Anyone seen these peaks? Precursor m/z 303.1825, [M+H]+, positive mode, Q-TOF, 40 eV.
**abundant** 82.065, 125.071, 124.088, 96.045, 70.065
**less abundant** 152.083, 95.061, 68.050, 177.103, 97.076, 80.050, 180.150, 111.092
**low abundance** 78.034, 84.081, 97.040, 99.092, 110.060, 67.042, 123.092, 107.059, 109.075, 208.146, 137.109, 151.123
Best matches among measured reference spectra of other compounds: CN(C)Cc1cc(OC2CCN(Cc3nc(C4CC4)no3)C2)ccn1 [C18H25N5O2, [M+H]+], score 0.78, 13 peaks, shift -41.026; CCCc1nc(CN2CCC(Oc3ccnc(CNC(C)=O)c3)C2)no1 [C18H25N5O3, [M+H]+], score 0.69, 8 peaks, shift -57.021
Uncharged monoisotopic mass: 302.1743
Formulas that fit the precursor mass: C16H22N4O2 (+3.1 ppm), C10H24F2N4O4 (-4.4 ppm), C11H23ClN8 (+6.0 ppm); 17 CHNOPSFCl formulas within 10 ppm
Write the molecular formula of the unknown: C16H22N4O2
Record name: 4-[(1-{[3-(2-methylpropyl)-1,2,4-oxadiazol-5-yl]methyl}pyrrolidin-3-yl)oxy]pyridine
Structure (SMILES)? CC(C)Cc1noc(CN2CCC(Oc3ccncc3)C2)n1
